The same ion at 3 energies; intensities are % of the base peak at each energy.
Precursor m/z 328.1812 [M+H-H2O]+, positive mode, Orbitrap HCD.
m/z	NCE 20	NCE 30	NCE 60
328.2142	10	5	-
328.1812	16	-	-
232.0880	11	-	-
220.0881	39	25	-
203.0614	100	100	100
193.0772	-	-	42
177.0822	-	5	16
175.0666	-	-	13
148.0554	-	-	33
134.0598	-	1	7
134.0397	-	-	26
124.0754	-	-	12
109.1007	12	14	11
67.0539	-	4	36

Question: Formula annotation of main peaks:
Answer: 232.0880 C12H11FN3O+; 220.0881 C11H11FN3O+; 203.0614 C11H8FN2O+; 177.0822 C10H10FN2+; 175.0666 C10H8FN2+; 148.0554 C9H7FN+; 134.0397 C8H5FN+; 124.0754 C7H10NO+
Question: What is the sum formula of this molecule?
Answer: C19H24FN3O2
Question: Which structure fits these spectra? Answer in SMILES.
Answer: Cn1cc(-c2ccc(F)c(C(=O)NCC3(C)CCCCC3O)c2)cn1
